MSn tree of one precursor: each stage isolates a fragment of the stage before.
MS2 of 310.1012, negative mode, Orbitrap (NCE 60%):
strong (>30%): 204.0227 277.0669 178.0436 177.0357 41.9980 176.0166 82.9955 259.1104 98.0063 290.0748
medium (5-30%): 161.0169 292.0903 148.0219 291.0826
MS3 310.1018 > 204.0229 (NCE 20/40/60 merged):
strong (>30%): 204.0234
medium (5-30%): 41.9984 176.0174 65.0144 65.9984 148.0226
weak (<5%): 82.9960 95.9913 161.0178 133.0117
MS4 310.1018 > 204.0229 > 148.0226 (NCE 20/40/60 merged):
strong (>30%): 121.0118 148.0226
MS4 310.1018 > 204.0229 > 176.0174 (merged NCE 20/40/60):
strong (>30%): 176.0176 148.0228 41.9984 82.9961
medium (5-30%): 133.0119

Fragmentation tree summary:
C17H16N3OS- -(C8H10)-> C9H6N3OS- -(CN2O)-> C8H6NS-
C17H16N3OS- -(C8H10)-> C9H6N3OS- -(N2)-> C9H6NOS-
Adduct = [M-H]-
Formula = C17H17N3OS
Name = 4-ETHYL-N-[2-METHYL-5-(1H-PYRAZOL-5-YL)THIOPHEN-3-YL]BENZAMIDE
Smiles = CCc1ccc(C(=O)Nc2cc(-c3ccn[nH]3)sc2C)cc1
